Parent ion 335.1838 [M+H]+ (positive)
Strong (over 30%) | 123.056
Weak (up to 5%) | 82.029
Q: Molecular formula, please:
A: C15H22N6O3
Q: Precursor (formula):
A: C15H23N6O3+
Q: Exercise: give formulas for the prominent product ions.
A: 123.056 C6H7N2O+
Q: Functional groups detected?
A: amide, methoxy, pyrrolidine, pyrazole
Q: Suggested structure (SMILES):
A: CCn1c(C2CC(OC)CN2C(=O)c2cn(C)nc2C)n[nH]c1=O
Q: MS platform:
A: Bruker timsTOF Pro 2
Q: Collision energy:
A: 60 eV
Q: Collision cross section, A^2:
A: 179.5
